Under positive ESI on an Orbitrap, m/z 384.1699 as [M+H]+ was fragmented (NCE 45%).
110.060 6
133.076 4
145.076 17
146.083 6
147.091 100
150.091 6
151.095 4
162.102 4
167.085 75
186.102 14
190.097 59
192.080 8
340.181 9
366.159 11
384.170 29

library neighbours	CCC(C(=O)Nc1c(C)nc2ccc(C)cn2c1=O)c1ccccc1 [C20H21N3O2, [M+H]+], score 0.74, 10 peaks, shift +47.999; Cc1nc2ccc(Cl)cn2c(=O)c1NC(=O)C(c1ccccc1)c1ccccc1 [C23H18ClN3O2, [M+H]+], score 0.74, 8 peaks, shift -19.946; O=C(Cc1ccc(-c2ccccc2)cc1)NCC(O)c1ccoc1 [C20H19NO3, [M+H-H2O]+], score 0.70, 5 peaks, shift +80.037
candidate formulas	C14H27FN3O6P (+1.2 ppm), C24H21N3O2 (-2.0 ppm), C15H29NO8S (+3.2 ppm), C13H26FN5O5S (-3.2 ppm), C9H22F5N9S (-3.3 ppm); 42 CHNOPSFCl formulas within 5 ppm
formula	C24H21N3O2
fragments	366.159 C24H20N3O+; 340.181 C23H22N3+; 192.080 C14H10N+; 190.097 C10H12N3O+; 186.102 C11H12N3+; 167.085 C13H11+; 147.091 C9H11N2+; 145.076 C9H9N2+
groups	amide; benzene ring; pyridine; pyrimidine
smiles	Cc1nc2cccc(C)n2c(=O)c1NC(=O)Cc1ccc(-c2ccccc2)cc1
